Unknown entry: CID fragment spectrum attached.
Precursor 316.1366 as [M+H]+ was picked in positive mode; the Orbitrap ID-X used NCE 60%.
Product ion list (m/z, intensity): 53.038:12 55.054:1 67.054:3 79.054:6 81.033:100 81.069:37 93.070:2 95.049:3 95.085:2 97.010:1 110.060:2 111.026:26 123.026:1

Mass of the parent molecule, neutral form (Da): 315.1293. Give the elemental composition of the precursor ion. C18H22NO2S+. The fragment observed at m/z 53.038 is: C4H5+. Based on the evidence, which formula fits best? C18H21NO2S. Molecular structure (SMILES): O=C(C1CC=CCC1)N(CCc1cccs1)Cc1ccoc1.
